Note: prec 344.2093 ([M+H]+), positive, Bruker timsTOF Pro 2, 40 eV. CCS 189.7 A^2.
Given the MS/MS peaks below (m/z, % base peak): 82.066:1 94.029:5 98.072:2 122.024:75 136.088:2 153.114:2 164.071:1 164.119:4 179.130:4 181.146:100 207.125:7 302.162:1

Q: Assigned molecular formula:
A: C18H25N5O2
Q: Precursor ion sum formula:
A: C18H26N5O2+
Q: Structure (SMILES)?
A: CCn1cnnc1C1CCN(C(=O)c2ccc(OC(C)C)nc2)CC1
Q: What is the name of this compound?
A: 5-[4-(4-ethyl-4H-1,2,4-triazol-3-yl)piperidine-1-carbonyl]-2-(propan-2-yloxy)pyridine
